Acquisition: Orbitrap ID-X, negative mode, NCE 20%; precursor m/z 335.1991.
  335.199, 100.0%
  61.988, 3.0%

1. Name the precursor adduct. [M-H]-
2. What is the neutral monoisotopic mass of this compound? 336.2062
3. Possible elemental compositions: C19H24N6 (+0.4 ppm), C16H33FN2S2 (-1.6 ppm), C11H28N8O2S (+2.3 ppm), C16H25FN6O (-3.0 ppm); 12 CHNOPSFCl formulas within 5 ppm
4. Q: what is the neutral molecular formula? C19H24N6
